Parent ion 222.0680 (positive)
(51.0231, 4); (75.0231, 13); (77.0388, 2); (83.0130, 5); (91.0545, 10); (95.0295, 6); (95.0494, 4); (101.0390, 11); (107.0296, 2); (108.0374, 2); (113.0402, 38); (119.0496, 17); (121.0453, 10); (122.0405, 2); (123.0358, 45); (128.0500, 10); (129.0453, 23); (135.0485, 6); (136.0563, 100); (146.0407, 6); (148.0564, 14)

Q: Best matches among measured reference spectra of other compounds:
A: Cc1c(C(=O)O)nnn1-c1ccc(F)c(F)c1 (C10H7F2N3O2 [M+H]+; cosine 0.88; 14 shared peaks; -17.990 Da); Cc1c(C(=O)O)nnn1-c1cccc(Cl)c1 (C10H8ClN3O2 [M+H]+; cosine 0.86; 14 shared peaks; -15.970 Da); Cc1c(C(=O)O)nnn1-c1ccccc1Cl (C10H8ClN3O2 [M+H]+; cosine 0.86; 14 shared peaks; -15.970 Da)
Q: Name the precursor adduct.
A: [M+H]+
Q: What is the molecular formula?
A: C10H8FN3O2
Q: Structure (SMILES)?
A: Cc1c(C(=O)O)nnn1-c1ccc(F)cc1
Q: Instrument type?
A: Orbitrap ID-X
Q: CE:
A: NCE 60%
